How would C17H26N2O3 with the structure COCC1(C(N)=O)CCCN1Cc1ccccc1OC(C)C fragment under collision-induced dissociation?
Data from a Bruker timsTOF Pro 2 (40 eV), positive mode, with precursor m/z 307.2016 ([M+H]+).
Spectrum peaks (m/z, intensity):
77.039[72]
79.054[60]
91.054[39]
107.049[999]
109.062[27]
121.065[31]
149.097[59]
CCS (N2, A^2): 168.8
